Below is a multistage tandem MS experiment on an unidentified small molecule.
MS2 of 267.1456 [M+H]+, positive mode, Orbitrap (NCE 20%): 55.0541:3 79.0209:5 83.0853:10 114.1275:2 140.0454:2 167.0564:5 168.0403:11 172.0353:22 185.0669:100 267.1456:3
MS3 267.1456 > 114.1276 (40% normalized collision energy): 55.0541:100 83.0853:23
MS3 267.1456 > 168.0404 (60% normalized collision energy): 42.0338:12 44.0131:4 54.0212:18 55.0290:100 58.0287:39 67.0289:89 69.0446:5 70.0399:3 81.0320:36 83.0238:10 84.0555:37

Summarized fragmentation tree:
C12H19N4O3+ -(C5H3N3O3)-> C7H16N+
C12H19N4O3+ -(C6H13N)-> C6H6N3O3+
- MolecularFormula: C12H18N4O3
- Candidate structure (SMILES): O=c1[nH]c(C(=O)N(C)C2CCCCC2)c(N)c(=O)[nH]1
